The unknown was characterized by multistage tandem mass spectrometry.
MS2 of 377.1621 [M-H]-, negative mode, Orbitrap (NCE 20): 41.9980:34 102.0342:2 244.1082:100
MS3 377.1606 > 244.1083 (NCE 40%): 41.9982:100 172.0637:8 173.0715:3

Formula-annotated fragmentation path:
C21H21N4O3- -(C8H7NO)-> C13H14N3O2-
- Which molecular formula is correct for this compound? C21H22N4O3
- Compound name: Finerenone
- Candidate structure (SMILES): CCOc1ncc(C)c2c1C(c1ccc(C#N)cc1OC)C(C(N)=O)=C(C)N2
